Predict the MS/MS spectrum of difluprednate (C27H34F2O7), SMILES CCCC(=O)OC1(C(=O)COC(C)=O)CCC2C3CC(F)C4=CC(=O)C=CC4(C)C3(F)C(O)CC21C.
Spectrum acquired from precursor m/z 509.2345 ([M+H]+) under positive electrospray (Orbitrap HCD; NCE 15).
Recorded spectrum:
101.0231   63 [C4H5O3+]
121.0646   19 [C8H9O+]
259.1122   23
261.1278   54
263.1431   17
275.1436   31
279.1390   90 [C16H20FO3+]
285.1283   24 [C18H18FO2+]
293.1541   17
303.1389   100
321.1493   45 [C18H22FO4+]
323.1448   17 [C18H21F2O3+]
